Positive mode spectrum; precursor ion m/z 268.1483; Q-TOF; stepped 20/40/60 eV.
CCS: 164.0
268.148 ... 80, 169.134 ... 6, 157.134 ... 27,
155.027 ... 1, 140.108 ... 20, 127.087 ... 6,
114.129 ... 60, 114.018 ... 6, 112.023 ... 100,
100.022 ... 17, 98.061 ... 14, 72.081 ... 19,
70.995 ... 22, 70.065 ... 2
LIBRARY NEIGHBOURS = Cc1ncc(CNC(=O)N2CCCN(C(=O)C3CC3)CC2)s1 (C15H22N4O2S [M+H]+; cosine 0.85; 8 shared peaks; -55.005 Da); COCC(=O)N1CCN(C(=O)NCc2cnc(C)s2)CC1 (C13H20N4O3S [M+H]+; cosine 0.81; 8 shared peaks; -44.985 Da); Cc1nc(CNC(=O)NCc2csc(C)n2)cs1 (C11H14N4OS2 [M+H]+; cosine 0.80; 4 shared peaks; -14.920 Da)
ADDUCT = [M+H-H2O]+
CANDIDATE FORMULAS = C13H20F5N (0.0 ppm), C13H23N3O2S (+1.7 ppm), C18H20FNO (-4.6 ppm); 17 CHNOPSFCl formulas within 10 ppm
FORMULA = C13H23N3O2S
PRECURSOR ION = C13H22N3OS+
FRAGMENTS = 157.134 C8H17N2O+, 114.129 C7H16N+, 112.023 C5H6NS+
SMILES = CC(C)(O)CN(C(=O)NCc1cnc(C)s1)C(C)C
NAME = 3-(2-hydroxy-2-methylpropyl)-1-[(2-methyl-1,3-thiazol-5-yl)methyl]-3-(propan-2-yl)urea
